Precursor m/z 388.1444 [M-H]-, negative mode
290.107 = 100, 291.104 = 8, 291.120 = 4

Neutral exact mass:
389.1506
Which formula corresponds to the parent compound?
C20H24ClN3O3
Deduce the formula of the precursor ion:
C20H23ClN3O3-
Assign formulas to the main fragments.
290.107 C15H17ClN3O-
Assigned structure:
O=C(O)c1ccc(CN2CCC(Cc3nc(C4CCC4)no3)CC2)cc1Cl
Instrument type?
Bruker timsTOF Pro 2
Collision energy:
40 eV
Collision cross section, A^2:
216.4
